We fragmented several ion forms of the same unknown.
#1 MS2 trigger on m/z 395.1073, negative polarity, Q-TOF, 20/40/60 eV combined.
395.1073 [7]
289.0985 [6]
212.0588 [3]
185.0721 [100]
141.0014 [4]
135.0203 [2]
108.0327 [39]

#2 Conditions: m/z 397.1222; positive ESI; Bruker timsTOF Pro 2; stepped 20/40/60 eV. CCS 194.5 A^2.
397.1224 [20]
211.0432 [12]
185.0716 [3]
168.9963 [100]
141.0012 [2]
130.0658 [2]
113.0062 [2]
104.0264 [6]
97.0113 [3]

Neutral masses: 396.1146 from 395.1073 as [M-H]-; 396.1149 from 397.1222 as [M+H]+.
formula: C21H20N2O4S
fragments: from the [M+H]+ precursor, 211.0432 C10H11O3S+, 168.9963 C7H5O3S+, 104.0264 C7H4O+, 97.0113 C5H5S+
smiles: CC(C)S(=O)(=O)c1ccccc1C(=O)Nc1ccc(Oc2ccccc2)cn1
name: N-(5-phenoxypyridin-2-yl)-2-(propane-2-sulfonyl)benzamide
